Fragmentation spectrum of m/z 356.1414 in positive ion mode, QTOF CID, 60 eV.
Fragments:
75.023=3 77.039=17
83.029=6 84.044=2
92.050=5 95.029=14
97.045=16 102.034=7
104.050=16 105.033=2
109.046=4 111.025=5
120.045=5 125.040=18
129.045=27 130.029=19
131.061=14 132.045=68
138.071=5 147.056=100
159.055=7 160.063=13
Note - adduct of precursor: [M+H]+. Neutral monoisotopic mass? 355.1332. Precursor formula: C19H19FN3O3+. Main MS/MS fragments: 147.056 C8H7N2O+; 132.045 C8H6NO+; 130.029 C8H4NO+; 129.045 C8H5N2+; 125.040 C7H6FO+. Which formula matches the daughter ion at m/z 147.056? C8H7N2O+. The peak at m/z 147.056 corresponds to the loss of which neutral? C11H12FNO2. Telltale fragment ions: 77.039 = phenyl. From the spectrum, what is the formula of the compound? C19H18FN3O3. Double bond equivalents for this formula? 12. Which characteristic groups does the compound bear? amide; benzene ring; pyrimidine; aryl fluoride. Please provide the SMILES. O=C(Cn1cnc2ccccc2c1=O)NC(C)COc1ccccc1F.
